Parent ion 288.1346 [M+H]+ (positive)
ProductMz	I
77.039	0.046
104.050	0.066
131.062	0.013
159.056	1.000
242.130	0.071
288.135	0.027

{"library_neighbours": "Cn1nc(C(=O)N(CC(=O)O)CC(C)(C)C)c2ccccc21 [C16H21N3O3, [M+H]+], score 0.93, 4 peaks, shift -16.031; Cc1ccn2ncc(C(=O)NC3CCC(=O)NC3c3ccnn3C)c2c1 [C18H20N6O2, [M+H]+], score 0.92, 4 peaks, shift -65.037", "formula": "C15H17N3O3", "fragments": "242.130 C14H16N3O+, 159.056 C9H7N2O+, 77.039 C6H5+", "neutral_losses": "CH2O2 (formic acid (or H2O + CO)) to 242.130", "diagnostic_ions": "77.039 = phenyl", "smiles": "Cn1nc(C(=O)NC(CC2CC2)C(=O)O)c2ccccc21", "instrument": "Bruker timsTOF Pro 2", "collision_energy": "20/40/60 eV combined", "ccs": "165.2"}
